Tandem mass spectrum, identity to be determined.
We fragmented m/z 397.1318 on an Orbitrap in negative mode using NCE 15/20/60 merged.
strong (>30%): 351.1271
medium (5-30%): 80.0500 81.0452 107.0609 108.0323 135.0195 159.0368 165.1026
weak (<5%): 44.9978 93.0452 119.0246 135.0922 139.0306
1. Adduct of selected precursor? [M+HCOO]-
2. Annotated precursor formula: C17H19F2N4O5-
3. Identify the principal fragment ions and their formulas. 351.1271 C16H17F2N4O3-, 165.1026 C9H13N2O-, 107.0609 C6H7N2-, 81.0452 C4H5N2-, 80.0500 C5H6N-
4. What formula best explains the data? C16H18F2N4O3
5. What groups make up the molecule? amide; pyridine; pyrazole
6. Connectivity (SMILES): c1(C)c(C(=O)Nc2ccc(OC(F)F)nc2)cnn1C1CCOCC1
7. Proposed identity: N-[6-(difluoromethoxy)pyridin-3-yl]-5-methyl-1-(oxan-4-yl)-1H-pyrazole-4-carboxamide
